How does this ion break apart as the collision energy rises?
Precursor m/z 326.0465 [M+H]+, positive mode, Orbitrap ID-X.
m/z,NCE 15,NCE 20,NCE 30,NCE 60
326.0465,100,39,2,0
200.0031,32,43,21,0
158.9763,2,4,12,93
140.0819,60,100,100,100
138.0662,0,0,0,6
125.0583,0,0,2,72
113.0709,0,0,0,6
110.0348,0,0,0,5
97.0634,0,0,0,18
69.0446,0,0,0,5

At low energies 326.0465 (C14H14Cl2N3O2+) dominates the spectrum; 140.0819 (C6H10N3O+) does so at high energies.
1. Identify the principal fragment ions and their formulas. 200.0031 C9H8Cl2N+, 158.9763 C7H5Cl2+, 140.0819 C6H10N3O+, 125.0583 C5H7N3O+, 97.0634 C4H7N3+
2. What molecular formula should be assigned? C14H13Cl2N3O2
3. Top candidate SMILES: COc1cnc(N(C)C(=O)Cc2c(Cl)cccc2Cl)nc1
